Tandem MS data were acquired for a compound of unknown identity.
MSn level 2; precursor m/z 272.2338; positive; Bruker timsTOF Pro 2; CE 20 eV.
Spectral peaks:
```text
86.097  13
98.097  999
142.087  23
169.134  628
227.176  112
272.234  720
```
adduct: [M+H]+
formula: C14H29N3O2
groups: alcohol, tertiary amine, urea, piperidine
smiles: CCNC(=O)N1CCC(CN(CCO)C(C)C)CC1
